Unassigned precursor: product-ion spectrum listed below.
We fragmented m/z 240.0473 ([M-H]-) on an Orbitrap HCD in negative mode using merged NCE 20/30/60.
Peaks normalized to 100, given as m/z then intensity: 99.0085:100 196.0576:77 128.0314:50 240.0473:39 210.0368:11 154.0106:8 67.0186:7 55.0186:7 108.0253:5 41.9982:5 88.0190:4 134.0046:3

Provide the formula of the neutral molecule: C11H9F2NO3. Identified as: 1-(3,5-difluorophenyl)-5-oxopyrrolidine-3-carboxylic acid. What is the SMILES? O=C(O)C1CC(=O)N(c2cc(F)cc(F)c2)C1.
